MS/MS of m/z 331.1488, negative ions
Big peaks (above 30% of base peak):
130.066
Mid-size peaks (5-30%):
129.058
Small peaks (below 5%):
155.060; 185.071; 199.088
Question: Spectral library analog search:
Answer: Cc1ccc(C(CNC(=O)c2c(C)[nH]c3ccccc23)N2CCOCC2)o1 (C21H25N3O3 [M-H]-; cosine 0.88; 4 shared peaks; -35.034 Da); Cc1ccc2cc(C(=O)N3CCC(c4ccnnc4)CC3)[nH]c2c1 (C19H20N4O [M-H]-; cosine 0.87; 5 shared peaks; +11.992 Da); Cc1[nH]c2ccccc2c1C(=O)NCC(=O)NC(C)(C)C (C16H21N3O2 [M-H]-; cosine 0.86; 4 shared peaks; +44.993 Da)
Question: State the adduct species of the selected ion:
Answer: [M-H]-
Question: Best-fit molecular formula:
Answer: C18H24N2O2S
Question: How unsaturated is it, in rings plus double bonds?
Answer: 8
Question: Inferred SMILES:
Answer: CCS(=O)C1CCCC(NC(=O)c2c(C)[nH]c3ccccc23)C1
Question: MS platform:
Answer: Bruker timsTOF Pro 2
Question: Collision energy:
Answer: 60 eV
Question: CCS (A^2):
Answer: 201.2
